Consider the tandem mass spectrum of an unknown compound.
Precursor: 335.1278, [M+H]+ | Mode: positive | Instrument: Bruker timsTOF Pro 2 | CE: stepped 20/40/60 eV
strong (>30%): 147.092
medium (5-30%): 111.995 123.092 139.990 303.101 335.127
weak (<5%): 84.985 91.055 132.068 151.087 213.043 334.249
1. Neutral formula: C16H19ClN4O2
2. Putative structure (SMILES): COC1CC(c2nc(C)c(C)[nH]2)N(C(=O)c2ccncc2Cl)C1
3. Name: 3-chloro-4-[(2S,4R)-2-(4,5-dimethyl-1H-imidazol-2-yl)-4-methoxypyrrolidine-1-carbonyl]pyridine
